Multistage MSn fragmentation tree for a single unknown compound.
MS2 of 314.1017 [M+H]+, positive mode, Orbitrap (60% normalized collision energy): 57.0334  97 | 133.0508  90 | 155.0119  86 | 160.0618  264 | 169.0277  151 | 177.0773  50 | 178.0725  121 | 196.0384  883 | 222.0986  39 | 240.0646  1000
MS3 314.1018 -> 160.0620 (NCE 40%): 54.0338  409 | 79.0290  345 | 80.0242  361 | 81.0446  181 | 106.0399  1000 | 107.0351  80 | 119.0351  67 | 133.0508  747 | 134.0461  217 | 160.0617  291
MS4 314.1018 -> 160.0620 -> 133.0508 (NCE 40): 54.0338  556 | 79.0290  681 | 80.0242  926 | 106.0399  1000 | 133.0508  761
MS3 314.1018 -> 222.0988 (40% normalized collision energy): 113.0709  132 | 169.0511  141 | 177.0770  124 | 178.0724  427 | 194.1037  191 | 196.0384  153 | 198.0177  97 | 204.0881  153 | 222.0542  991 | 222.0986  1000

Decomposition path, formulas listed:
C12H17ClN5O3+ -(C5H11ClO3)-> C7H6N5+ -(CHN)-> C6H5N4+
C12H17ClN5O3+ -(C3H5ClO)-> C9H12N5O2+
FORMULA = C12H16ClN5O3
NAME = 3-[6-chloro-8-(4-morpholinyl)-3H-purin-3-yl]-1,2-propanediol
SMILES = OCC(O)Cn1cnc(Cl)c2nc(N3CCOCC3)nc1-2
